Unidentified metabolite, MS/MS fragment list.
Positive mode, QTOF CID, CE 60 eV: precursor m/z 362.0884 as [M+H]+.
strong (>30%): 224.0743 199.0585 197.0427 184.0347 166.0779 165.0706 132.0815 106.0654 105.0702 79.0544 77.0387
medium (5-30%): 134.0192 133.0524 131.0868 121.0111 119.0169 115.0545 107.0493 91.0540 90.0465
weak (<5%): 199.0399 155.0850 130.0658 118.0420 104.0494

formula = C18H19NO3S2
smiles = O=C(NC1CCS(=O)(=O)C1)C(Sc1ccccc1)c1ccccc1
